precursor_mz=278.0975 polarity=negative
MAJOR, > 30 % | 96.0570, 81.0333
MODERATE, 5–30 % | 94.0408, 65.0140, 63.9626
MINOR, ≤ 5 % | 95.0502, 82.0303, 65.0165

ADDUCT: [M-H]-
FORMULA: C13H17N3O2S
FRAGMENTS: 96.0570 C4H6N3-; 94.0408 C4H4N3-; 65.0140 C3HN2-; 63.9626 O2S-
SMILES: c1ccccc1C(C)CS(=O)(=O)Nc1ccnn1C
INSTRUMENT: Bruker timsTOF Pro 2
COLLISION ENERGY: 60 eV
CCS: 164.0
